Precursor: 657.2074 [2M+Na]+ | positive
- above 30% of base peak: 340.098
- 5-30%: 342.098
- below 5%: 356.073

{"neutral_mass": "317.1086", "formula": "C17H19NO3S", "instrument": "Bruker timsTOF Pro 2", "collision_energy": "20 eV", "ccs": "250.1"}
